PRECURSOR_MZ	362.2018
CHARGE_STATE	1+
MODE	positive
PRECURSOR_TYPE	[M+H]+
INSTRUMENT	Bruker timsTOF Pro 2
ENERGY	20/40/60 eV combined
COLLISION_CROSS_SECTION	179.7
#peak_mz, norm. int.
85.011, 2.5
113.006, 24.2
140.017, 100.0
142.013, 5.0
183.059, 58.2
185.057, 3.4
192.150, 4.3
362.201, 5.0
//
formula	C18H27N5OS
smiles	CN(Cc1cc(C(N)=O)cs1)CC1CCCN(C)C1c1cnn(C)c1
